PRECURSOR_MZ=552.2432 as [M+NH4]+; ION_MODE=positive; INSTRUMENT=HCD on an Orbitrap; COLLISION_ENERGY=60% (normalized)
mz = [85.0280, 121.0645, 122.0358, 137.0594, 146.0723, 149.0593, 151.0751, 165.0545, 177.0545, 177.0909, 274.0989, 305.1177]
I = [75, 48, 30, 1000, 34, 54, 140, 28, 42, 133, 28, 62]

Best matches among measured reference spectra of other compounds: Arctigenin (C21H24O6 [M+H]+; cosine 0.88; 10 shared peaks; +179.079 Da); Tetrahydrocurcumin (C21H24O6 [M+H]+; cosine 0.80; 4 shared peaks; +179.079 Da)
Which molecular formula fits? C27H34O11
Q: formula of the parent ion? C27H38NO11+
Total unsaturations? 11
Classification: Lignans, neolignans and related compounds / Lignan glycosides
State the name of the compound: Styraxlignolide f
Deduced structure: COc1ccc(CC2C(=O)OCC2Cc2ccc(OC3OC(CO)C(O)C(O)C3O)c(OC)c2)cc1OC
State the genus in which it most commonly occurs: Styrax
